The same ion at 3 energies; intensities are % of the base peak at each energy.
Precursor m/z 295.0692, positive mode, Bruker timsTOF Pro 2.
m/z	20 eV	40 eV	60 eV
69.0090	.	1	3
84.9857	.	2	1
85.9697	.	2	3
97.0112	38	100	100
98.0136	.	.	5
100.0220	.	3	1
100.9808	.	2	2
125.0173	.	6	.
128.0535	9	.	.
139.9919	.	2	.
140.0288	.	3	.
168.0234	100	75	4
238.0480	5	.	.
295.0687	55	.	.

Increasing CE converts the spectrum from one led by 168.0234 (C6H6N3OS+) to one led by 97.0112 (C5H5S+).
1. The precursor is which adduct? [M+H]+
2. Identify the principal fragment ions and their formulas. 168.0234 C6H6N3OS+, 97.0112 C5H5S+
3. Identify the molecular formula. C12H14N4OS2
4. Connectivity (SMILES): C(c1cccs1)N(C)C(=O)Nc1nnc(C2CC2)s1
